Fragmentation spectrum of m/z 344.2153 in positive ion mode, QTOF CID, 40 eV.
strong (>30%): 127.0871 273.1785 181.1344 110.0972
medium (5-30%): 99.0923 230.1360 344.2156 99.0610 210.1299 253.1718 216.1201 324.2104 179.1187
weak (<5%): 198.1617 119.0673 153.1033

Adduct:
[M+H]+
Provide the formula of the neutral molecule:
C17H27F2N3O2
Propose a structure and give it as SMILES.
CN1CCC(N2CCC(NC(=O)C3CCC(F)(F)CC3)CC2)C1=O
